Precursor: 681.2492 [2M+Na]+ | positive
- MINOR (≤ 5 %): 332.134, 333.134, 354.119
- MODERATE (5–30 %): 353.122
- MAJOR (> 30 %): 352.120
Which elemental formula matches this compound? C18H20ClN3O. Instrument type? Bruker timsTOF Pro 2. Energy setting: 40 eV. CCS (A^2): 253.6.
